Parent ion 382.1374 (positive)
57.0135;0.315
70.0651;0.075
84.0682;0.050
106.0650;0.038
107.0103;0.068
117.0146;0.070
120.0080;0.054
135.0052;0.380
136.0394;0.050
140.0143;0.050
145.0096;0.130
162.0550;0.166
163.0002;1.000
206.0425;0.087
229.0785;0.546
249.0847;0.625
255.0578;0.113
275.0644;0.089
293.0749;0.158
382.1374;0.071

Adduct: [M+H]+. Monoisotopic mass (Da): 381.1300. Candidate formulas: C18H18F3N3O3 (+0.3 ppm), C16H20F5N3S (+0.8 ppm), C12H19F3N7O2P (+3.0 ppm); 60 CHNOPSFCl formulas within 5 ppm. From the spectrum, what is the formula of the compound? C18H18F3N3O3. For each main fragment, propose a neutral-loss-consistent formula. 249.0847 C10H12F3N2O2+, 229.0785 C10H11F2N2O2+, 163.0002 C6H2F3O2+. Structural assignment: Cc1ccc(NC(=O)N2CCN(C(=O)c3ccoc3C(F)(F)F)CC2)cc1. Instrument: Orbitrap ID-X, MSn scans merged into one pseudo-MS2. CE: NCE 15/20/40/60 merged.
